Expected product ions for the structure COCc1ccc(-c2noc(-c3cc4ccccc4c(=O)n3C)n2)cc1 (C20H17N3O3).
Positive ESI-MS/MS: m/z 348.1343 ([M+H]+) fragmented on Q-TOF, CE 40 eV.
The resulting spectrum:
high (30-100%): 158.061
mid (5-30%): 89.039; 186.056
low (0-5%): 103.055; 130.066; 144.045; 189.067
CCS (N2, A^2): 189.4
